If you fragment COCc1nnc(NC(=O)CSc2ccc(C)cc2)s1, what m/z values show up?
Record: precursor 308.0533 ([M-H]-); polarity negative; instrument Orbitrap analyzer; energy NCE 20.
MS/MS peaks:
- abundant: 308.052 [C13H14N3O2S2-] 144.023
- less abundant: 205.043
- low abundance: 163.021 57.975 [CNS-] 123.027
